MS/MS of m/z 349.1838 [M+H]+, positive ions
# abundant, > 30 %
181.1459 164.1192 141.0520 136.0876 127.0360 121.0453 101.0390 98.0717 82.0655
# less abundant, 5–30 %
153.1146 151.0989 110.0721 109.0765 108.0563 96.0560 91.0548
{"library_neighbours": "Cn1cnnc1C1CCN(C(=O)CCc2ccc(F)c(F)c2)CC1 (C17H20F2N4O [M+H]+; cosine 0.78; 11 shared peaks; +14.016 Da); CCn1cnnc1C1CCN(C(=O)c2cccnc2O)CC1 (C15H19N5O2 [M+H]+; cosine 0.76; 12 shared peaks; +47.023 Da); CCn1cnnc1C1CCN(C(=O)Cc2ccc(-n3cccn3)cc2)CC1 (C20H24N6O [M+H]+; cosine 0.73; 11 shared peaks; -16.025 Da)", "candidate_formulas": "C20H26ClFN2 (-1.0 ppm), C18H22F2N4O (+1.0 ppm), C16H28O8 (-5.4 ppm), C19H31Cl2F (-6.2 ppm), C17H32O3S2 (-7.9 ppm); 45 CHNOPSFCl formulas within 10 ppm", "formula": "C18H22F2N4O", "smiles": "CCn1cnnc1C1CCN(C(=O)CCc2cccc(F)c2F)CC1", "instrument": "Bruker timsTOF Pro 2", "collision_energy": "60 eV", "ccs": "171.4"}
